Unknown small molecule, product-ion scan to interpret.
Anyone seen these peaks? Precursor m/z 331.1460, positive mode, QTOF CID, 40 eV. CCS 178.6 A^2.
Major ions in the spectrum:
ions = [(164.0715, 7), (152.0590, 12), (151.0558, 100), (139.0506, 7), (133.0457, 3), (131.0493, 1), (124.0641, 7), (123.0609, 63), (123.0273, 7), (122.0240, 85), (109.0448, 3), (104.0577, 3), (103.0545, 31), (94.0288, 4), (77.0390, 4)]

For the [M+H]+ case the neutral comes to 331.1460 - 1.0073 = 330.1387 Da.
Taking C18H19FN2O3 from the 59 candidates at 10 ppm (+2.3 ppm error, RDBE 10).
Fragment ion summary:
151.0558 C9H8FO+, loss of C9H12N2O2
139.0506 C6H7N2O2+, loss of C12H13FO
123.0609 C8H8F+, loss of C10H12N2O3
122.0240 C6H4NO2+, loss of C12H16FNO
103.0545 C8H7+, loss of C10H13FN2O3
94.0288 C5H4NO+, loss of C13H16FNO2
77.0390 C6H5+, loss of C12H15FN2O3; phenyl
Pieces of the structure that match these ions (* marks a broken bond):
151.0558 *C1CCOc2ccc(F)cc21
139.0506 *NC(=O)c1cccnc1O*
122.0240 *Oc1ncccc1C(*)=O
94.0288 *Oc1ncccc1*
Taken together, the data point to CC(C)Oc1ncccc1C(=O)NC1CCOc2ccc(F)cc21 (C18H19FN2O3).
